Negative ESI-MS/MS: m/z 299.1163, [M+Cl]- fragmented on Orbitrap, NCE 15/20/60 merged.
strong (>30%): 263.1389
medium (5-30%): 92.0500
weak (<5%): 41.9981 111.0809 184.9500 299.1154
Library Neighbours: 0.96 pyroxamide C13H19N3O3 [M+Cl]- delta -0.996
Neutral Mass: 264.1474
Formula: C14H20N2O3
Fragments: 263.1389 C14H19N2O3-, 92.0500 C6H6N-, 41.9981 CNO-
Neutral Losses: ClH (hydrogen chloride) to 263.1389
Class: Benzene and substituted derivatives
Np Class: Amino acids and Peptides / Small peptides
Groups: amide; benzene ring
Smiles: O=C(CCCCCCC(=O)Nc1ccccc1)NO
Name: Vorinostat
Reported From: Humicola fuscoatra
